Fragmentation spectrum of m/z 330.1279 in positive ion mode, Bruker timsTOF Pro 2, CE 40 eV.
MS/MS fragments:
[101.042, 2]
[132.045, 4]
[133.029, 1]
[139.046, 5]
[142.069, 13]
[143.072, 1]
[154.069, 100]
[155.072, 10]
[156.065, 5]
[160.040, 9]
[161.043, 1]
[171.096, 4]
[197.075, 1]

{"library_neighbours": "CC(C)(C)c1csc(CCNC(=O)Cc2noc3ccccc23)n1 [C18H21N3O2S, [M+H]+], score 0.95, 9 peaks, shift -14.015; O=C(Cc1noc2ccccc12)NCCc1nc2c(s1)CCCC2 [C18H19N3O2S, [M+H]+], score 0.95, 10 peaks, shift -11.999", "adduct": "[M+H]+", "formula": "C17H19N3O2S", "fragments": "160.040 C9H6NO2+; 154.069 C8H12NS+; 142.069 C7H12NS+", "smiles": "CCc1nc(CCNC(=O)Cc2noc3ccccc23)sc1C"}
